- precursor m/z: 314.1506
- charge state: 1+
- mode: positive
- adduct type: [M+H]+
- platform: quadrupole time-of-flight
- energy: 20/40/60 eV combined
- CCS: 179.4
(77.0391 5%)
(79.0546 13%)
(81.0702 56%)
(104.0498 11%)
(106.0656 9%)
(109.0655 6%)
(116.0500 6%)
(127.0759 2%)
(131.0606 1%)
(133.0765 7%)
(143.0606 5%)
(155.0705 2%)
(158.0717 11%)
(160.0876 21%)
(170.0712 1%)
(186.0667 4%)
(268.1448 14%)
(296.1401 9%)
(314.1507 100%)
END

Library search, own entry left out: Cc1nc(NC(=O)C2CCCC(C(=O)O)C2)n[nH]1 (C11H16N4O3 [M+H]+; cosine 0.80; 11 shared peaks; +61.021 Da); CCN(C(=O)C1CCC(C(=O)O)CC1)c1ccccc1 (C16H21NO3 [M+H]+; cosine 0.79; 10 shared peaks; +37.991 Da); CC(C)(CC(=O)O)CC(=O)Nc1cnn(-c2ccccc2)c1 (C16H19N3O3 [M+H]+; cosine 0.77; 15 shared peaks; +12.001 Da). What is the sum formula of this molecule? C17H19N3O3. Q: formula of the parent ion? C17H20N3O3+. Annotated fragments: 296.1401 C17H18N3O2+, 268.1448 C16H18N3O+, 160.0876 C9H10N3+, 158.0717 C9H8N3+, 106.0656 C7H8N+, 104.0498 C7H6N+, 81.0702 C6H9+, 79.0546 C6H7+. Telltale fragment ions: 77.0391 = phenyl. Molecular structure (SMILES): O=C(O)C1CCCC(C(=O)Nc2cnn(-c3ccccc3)c2)C1.
